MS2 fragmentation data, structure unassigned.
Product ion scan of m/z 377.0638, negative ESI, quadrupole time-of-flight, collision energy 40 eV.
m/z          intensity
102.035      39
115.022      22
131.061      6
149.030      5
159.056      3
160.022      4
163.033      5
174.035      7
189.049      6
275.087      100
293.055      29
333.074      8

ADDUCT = [M-H]-
NEUTRAL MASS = 378.0708
PRECURSOR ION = C17H17N2O4S2-
FRAGMENTS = 333.074 C16H17N2O2S2-, 275.087 C14H15N2O2S-, 189.049 C10H9N2S-, 115.022 C5H7OS-, 102.035 C7H4N-
NEUTRAL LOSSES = CO2 (carbon dioxide) to 333.074
FORMULA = C17H18N2O4S2
RDBE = 10
GROUPS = carboxylic acid; amide; alcohol; thioether; benzene ring; thiazole
NAME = 2-(3-{[(4-hydroxythian-4-yl)formamido]methyl}phenyl)-1,3-thiazole-4-carboxylic acid
SMILES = O=C(O)c1csc(-c2cccc(CNC(=O)C3(O)CCSCC3)c2)n1
